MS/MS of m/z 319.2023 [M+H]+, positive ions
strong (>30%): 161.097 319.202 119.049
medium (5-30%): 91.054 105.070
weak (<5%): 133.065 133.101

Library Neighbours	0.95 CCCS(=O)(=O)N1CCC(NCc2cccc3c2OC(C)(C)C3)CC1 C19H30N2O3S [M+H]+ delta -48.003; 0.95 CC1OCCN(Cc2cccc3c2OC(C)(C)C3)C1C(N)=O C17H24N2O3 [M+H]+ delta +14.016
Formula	C18H26N2O3
Name	2-{1-[(2,2-dimethyl-2,3-dihydro-1-benzofuran-7-yl)methyl]piperidin-4-yl}-2-hydroxyacetamide
Smiles	CC1(C)Cc2cccc(CN3CCC(C(O)C(N)=O)CC3)c2O1
Instrument	Bruker timsTOF Pro 2
Collision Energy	stepped 20/40/60 eV
Ccs	175.8
